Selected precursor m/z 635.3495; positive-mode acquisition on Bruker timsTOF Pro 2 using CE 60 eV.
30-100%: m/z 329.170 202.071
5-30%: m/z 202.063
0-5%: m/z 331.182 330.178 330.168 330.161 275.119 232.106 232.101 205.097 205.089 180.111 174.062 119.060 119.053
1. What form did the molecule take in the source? [2M+Na]+
2. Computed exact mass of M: 306.1804
3. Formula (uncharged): C14H22N6O2
4. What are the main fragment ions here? 329.170 C14H22N6NaO2+; 202.071 C9H8N5O+; 119.060 C7H7N2+
5. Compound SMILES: O=C(NCc1nnnn1CC1CC1)N1CCOCC1C1CC1
